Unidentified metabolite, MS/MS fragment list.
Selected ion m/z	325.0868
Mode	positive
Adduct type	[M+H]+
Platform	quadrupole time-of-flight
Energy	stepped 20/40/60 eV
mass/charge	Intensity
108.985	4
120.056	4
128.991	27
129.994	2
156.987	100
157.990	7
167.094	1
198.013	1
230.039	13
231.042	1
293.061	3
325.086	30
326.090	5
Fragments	230.039 C10H10ClFNO2+, 156.987 C7H3ClFO+, 128.991 C6H3ClF+
Formula	C14H14ClFN4O2
Rdbe	9
Groups	amide; methoxy; benzene ring; pyrrolidine; aryl fluoride; aryl chloride
Smiles	n1cn[nH]c1C1CC(OC)CN1C(=O)c1ccc(F)cc1Cl
